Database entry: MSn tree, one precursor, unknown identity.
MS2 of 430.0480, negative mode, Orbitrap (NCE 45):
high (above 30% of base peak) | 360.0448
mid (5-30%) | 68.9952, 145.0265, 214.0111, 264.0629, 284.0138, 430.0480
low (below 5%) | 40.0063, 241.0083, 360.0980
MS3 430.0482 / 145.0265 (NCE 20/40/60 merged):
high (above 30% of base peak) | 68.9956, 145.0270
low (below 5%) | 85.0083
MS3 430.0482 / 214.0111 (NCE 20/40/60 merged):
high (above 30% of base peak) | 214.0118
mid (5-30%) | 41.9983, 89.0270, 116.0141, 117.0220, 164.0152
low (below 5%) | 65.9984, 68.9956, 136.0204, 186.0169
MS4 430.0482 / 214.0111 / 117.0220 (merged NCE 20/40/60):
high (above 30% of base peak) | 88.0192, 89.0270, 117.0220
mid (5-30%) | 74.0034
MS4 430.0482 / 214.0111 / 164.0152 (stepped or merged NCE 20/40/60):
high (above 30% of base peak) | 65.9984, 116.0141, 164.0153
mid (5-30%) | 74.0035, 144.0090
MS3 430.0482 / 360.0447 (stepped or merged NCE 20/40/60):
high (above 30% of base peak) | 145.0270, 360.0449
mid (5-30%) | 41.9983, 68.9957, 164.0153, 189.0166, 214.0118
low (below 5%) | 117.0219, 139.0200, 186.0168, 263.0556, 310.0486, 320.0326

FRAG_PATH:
C17H9F9NO2-, minus C10H5F6NO2 gives C7H4F3-
adduct: [M-H]-
formula: C17H10F9NO2
smiles: c1(C(F)(F)F)ccc(C(=O)Nc2ccc(C(O)(C(F)(F)F)C(F)(F)F)cc2)cc1
